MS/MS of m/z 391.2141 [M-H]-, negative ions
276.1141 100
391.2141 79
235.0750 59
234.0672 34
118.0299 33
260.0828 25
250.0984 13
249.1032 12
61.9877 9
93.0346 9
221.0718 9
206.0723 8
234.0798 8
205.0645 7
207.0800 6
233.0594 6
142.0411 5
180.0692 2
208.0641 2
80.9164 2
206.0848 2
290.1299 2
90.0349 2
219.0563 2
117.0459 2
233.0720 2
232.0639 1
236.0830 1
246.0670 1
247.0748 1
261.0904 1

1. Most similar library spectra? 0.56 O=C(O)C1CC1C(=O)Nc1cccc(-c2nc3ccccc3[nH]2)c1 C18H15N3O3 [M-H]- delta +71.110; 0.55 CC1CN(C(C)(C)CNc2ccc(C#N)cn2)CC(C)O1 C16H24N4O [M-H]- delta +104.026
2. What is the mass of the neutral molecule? 392.2212
3. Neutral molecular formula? C23H28N4O2
4. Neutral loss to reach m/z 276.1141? C6H13NO
5. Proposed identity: 2-(4-METHOXYPHENYL)-N-[1-(MORPHOLIN-4-YL)BUTAN-2-YL]QUINAZOLIN-4-AMINE
6. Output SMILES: CCC(CN1CCOCC1)Nc1nc(-c2ccc(OC)cc2)nc2ccccc12
7. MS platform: Orbitrap ID-X, MSn scans merged into one pseudo-MS2
8. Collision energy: stepped or merged NCE 20/40/60
